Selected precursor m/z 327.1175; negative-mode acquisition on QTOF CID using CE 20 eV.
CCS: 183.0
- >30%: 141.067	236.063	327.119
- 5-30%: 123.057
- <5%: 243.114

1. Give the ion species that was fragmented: [M-H]-
2. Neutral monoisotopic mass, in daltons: 328.1245
3. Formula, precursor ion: C18H19N2O2S-
4. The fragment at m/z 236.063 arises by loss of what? C7H7
5. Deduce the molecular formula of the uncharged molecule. C18H20N2O2S
6. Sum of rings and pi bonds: 10
7. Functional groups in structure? amide, benzene ring, thiophene
8. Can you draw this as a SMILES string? O=C(CNC(=O)C1CC1)NC(Cc1ccccc1)c1cccs1
